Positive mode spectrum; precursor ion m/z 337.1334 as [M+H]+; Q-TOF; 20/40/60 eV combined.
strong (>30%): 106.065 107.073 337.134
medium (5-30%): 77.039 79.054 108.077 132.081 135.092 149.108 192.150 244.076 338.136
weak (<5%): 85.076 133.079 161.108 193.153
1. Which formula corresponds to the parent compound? C15H20N4O3S
2. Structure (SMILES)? Cc1cccnc1CN1CCN(S(=O)(=O)Cc2ccon2)CC1
